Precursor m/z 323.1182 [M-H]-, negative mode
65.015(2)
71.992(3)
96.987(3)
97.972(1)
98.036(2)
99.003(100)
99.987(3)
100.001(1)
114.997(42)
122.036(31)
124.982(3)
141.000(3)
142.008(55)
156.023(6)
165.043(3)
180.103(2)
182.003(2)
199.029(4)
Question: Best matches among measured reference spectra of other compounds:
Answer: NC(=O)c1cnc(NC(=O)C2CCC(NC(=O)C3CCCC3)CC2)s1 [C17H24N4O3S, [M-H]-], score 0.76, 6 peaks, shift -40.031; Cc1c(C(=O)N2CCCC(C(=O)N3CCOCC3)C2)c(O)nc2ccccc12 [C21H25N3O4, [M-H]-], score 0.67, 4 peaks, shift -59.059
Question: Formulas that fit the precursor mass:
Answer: C14H20N4O3S (-0.4 ppm), C15H26Cl2O3 (-1.3 ppm), C16H21ClF4 (-4.1 ppm), C16H18F2N2O3 (-9.5 ppm); 50 CHNOPSFCl formulas within 10 ppm
Question: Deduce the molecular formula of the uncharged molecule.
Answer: C14H20N4O3S
Question: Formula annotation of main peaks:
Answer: 199.029 C6H7N4O2S-; 156.023 C5H6N3OS-; 142.008 C4H4N3OS-; 124.982 C4HN2OS-; 99.003 C3H3N2S-
Question: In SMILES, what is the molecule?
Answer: NC(=O)c1cnc(NC(=O)CNC(=O)CCC2CCCC2)s1
Question: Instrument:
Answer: Bruker timsTOF Pro 2
Question: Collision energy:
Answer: 40 eV
Question: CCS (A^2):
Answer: 182.7
